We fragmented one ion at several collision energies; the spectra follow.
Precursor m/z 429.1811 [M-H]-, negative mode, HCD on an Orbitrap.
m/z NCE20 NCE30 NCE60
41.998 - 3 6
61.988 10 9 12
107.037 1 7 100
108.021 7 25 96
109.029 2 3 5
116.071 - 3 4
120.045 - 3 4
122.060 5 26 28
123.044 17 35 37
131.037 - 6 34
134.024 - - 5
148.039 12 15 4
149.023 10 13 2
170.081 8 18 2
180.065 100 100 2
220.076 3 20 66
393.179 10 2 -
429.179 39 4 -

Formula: C26H26N2O4
Smiles: COc1ccc(C(CNC(=O)COc2ccccc2OC)c2c[nH]c3ccccc23)cc1
